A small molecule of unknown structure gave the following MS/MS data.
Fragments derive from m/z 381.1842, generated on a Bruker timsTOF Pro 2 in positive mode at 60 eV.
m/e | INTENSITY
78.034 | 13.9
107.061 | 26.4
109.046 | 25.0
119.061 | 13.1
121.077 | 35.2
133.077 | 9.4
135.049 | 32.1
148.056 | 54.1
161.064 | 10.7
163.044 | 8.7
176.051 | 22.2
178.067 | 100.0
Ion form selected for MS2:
[M+H]+
Determine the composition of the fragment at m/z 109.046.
C7H6F+
Which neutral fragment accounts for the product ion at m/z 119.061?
C13H15FN4O
Formula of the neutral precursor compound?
C20H21FN6O
Which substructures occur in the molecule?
amide; aniline nitrogen; benzene ring; pyridine; aryl fluoride
2D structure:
Cc1cc(F)ccc1-n1cc(C(=O)N2CCCN(c3ccccn3)CC2)nn1
